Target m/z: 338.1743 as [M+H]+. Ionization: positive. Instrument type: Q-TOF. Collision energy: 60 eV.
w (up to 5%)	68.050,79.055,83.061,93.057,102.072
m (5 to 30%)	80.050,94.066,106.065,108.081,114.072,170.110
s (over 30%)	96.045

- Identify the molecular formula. C14H20FN7O2
- SMILES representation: Cc1cc(CN2CC(F)CC2CN(C)C(=O)Cn2cnnn2)on1
